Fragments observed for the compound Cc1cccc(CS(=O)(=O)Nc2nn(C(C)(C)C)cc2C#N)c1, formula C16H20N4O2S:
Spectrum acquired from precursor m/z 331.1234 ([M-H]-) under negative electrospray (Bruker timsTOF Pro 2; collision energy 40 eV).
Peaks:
77.015 [0.055]; 90.010 [0.058]; 91.018 [0.022]; 106.029 [0.361]; 119.061 [0.030]; 147.067 [1.000]; 162.091 [0.139]; 169.989 [0.025]; 226.053 [0.021]
